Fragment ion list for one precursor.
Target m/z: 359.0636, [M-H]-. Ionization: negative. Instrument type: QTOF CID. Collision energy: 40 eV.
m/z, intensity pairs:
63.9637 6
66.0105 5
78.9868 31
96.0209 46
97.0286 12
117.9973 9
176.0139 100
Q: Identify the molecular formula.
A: C13H14F2N4O4S
Q: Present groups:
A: sulfone; urea; benzene ring; aryl fluoride
Q: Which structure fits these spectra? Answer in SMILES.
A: CS(=O)(=O)Cc1noc(NC(=O)NCCc2cc(F)ccc2F)n1
